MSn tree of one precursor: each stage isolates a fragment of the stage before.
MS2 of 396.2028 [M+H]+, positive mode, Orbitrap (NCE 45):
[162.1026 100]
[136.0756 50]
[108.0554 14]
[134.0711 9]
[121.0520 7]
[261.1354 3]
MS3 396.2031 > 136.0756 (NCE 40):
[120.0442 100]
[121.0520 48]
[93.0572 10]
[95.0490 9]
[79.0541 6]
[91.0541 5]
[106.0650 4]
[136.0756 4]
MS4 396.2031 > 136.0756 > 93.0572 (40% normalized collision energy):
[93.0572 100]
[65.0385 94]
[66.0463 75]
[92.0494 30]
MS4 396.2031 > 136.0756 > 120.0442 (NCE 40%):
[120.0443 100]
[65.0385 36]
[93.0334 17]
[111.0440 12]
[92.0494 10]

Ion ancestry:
C21H26N5O3+ -(C13H16N4O2)-> C8H10NO+ -(C2H3O)-> C6H7N+
C21H26N5O3+ -(C13H16N4O2)-> C8H10NO+ -(CH4)-> C7H6NO+
1. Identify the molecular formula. C21H25N5O3
2. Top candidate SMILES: COc1ccccc1N1CC(C(=O)NC2CCCN(c3ncccn3)C2)CC1=O
